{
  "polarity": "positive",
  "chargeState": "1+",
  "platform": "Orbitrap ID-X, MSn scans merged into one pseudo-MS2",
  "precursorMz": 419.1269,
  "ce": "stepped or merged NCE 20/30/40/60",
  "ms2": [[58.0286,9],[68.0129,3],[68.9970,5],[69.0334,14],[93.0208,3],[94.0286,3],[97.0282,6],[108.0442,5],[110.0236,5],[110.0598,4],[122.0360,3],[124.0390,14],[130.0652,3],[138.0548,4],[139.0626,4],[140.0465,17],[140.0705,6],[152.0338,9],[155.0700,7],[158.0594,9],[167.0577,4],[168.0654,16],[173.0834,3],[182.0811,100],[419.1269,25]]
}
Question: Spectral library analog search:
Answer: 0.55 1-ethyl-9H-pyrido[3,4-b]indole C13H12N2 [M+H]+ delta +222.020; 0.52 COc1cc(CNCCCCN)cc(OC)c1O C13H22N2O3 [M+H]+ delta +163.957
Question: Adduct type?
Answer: [M+H]+
Question: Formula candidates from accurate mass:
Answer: C15H29Cl2FN4S2 (+0.4 ppm), C20H22N2O6S (-0.6 ppm), C15H21Cl2FN8O (-0.8 ppm), C26H20F2OS (-1.6 ppm); 112 CHNOPSFCl formulas within 5 ppm
Question: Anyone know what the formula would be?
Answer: C20H22N2O6S
Question: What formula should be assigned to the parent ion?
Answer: C20H23N2O6S+
Question: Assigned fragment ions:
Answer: 182.0811 C9H12NO3+; 168.0654 C8H10NO3+; 158.0594 C10H8NO+
Question: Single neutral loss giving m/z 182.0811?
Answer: C11H11NO3S
Question: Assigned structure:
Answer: COc1cc(NS(=O)(=O)c2ccc(-c3c(C)noc3C)cc2)cc(OC)c1OC
Question: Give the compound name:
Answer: 4-(3,5-DIMETHYL-1,2-OXAZOL-4-YL)-N-(3,4,5-TRIMETHOXYPHENYL)BENZENE-1-SULFONAMIDE
